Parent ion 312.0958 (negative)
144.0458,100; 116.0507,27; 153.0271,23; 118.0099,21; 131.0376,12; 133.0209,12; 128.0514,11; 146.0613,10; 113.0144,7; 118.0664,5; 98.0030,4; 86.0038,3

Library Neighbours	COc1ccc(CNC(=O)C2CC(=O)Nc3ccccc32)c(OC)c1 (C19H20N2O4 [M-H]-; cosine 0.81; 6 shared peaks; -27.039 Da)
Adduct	[M-H]-
Neutral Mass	313.1027
Candidate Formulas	C17H13F2N3O (+1.3 ppm), C14H20ClN3OS (+4.8 ppm), C12H22ClFNO3P (+6.7 ppm), C11H18ClF2N3O3 (+8.3 ppm), C7H17ClFN9S (+9.8 ppm); 46 CHNOPSFCl formulas within 10 ppm
Formula	C17H13F2N3O
Precursor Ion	C17H12F2N3O-
Smiles	N#Cc1cc(F)c(NCC2CC(=O)Nc3ccccc32)c(F)c1
Instrument	Bruker timsTOF Pro 2
Collision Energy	60 eV
Ccs	170.8
